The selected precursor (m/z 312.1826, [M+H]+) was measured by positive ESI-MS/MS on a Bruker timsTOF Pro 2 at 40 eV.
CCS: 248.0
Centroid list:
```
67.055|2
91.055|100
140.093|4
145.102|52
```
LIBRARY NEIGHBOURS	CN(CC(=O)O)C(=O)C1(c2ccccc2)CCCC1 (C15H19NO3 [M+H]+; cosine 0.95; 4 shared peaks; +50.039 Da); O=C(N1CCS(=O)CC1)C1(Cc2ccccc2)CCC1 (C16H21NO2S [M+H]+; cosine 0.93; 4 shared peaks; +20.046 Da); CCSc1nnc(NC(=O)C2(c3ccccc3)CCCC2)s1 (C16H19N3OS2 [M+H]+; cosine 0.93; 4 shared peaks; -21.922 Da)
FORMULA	C17H21N5O
FRAGMENTS	145.102 C11H13+; 140.093 C5H10N5+; 91.055 C7H7+
SMILES	O=C(N1CCC(c2nn[nH]n2)C1)C1(c2ccccc2)CCCC1
